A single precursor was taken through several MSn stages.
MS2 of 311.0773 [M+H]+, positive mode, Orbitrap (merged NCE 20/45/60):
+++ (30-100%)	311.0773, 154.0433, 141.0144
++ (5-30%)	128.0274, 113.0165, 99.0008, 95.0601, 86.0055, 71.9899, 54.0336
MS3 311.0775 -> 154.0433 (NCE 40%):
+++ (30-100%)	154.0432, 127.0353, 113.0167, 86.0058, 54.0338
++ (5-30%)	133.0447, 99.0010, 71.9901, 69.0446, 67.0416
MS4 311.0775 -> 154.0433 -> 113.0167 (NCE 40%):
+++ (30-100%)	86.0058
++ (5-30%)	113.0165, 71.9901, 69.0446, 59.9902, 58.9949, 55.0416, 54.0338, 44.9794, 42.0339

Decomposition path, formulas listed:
C13H13F2N4OS+ -(C7H5F2NO)-> C6H8N3S+ -(C2H3N)-> C4H5N2S+
{"formula": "C13H12F2N4OS", "smiles": "Cc1nnc(N2CC(NC(=O)c3c(F)cccc3F)C2)s1", "name": "2,6-Difluoro-N-[1-(5-methyl-1,3,4-thiadiazol-2-yl)azetidin-3-yl]benzamide"}
